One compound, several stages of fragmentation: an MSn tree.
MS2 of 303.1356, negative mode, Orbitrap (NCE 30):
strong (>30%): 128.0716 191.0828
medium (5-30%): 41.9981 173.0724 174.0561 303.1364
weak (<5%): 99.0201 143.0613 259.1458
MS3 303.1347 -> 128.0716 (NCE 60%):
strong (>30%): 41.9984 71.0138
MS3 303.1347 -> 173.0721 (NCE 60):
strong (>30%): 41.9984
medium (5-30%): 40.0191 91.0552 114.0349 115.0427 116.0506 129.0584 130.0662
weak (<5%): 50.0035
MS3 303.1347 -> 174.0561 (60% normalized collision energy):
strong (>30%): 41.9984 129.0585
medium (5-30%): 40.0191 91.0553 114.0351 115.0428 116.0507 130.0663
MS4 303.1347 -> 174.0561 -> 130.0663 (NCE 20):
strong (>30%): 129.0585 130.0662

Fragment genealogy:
C16H19N2O4- -(C10H9NO2)-> C6H10NO2-
C16H19N2O4- -(C6H10O3)-> C10H9N2O-
C16H19N2O4- -(C6H11NO2)-> C10H8NO2- -(CO2)-> C9H8N-
In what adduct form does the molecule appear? [M-H]-. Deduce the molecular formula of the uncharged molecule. C16H20N2O4. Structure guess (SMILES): Cc1cccc(C(=O)NCC(=O)NCC2(C(=O)O)CCC2)c1.
